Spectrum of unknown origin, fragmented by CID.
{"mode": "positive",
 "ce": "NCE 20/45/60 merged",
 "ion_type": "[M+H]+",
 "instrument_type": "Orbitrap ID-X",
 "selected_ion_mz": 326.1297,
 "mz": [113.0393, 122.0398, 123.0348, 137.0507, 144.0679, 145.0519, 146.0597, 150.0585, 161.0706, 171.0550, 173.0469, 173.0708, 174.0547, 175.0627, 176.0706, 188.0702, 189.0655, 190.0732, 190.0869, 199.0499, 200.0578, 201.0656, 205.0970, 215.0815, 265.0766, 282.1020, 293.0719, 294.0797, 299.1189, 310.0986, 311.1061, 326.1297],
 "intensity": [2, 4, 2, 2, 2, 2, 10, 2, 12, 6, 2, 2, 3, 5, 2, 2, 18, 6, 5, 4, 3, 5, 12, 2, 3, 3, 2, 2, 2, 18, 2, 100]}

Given [M+H]+, one obtains M = 326.1297 - 1.0073 = 325.1224 Da.
formula_candidates=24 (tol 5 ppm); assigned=C18H16FN3O2; error=-0.7 ppm; rdbe=12
Going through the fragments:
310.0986 C17H13FN3O2+, loss of CH4
282.1020 C16H13FN3O+, loss of C2H4O
265.0766 C16H10FN2O+, loss of C2H7NO
201.0656 C11H9N2O2+, loss of C7H8FN
199.0499 C11H7N2O2+, loss of C7H10FN
171.0550 C10H7N2O+, loss of C8H10FNO
Class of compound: Phenol ethers / Anisoles
We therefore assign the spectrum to COc1cc2c(cc1OC)-c1[nH]nc(Nc3cccc(F)c3)c1C2, a compound of formula C18H16FN3O2.
